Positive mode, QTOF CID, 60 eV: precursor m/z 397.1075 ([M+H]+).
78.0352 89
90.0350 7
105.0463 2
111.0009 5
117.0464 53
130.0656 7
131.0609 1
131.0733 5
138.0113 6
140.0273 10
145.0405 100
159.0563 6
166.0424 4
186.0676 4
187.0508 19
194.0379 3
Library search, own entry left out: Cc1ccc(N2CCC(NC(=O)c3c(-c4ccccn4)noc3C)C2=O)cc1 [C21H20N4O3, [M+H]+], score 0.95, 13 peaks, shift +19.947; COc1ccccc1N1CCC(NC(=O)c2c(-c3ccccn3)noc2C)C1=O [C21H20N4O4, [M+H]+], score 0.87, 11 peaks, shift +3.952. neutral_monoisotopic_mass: 396.0989. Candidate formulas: C11H21F4N4O3PS (-1.5 ppm), C20H17ClN4O3 (+3.3 ppm), C11H24F3N4O2PS2 (-7.1 ppm), C13H22FN4O5PS (-7.7 ppm); 202 CHNOPSFCl formulas within 10 ppm. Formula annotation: C20H17ClN4O3. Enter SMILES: c1cccc(-c2noc(C)c2C(=O)NC2CCN(c3cccc(Cl)c3)C2=O)n1.
